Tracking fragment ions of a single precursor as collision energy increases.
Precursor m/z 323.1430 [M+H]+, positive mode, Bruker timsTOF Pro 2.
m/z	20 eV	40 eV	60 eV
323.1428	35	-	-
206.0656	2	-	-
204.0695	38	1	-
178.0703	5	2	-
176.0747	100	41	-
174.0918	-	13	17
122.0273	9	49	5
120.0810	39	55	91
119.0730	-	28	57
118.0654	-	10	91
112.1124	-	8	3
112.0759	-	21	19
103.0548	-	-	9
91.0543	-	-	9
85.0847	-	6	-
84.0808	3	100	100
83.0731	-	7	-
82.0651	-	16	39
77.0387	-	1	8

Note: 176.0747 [C7H14NO2S+] is the top peak at low CE, replaced by 84.0808 [C5H10N+] once the energy is high.
- Formula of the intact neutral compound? C16H22N2O3S
- Report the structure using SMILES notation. CCS(=O)(=O)N1CCC(C(=O)N2CCc3ccccc32)CC1
